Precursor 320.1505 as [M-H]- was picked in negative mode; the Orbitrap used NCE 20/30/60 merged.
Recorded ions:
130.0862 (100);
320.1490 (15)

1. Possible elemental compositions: C17H23NO5 (+0.5 ppm), C18H27NS2 (-2.2 ppm), C12H23F4NO4 (+4.5 ppm), C18H24FNOS (+4.7 ppm); 13 CHNOPSFCl formulas within 5 ppm
2. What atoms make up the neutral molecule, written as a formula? C17H23NO5
3. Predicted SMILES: CCC(C)C(NC(=O)Cc1ccc2c(c1)OCCCO2)C(=O)O
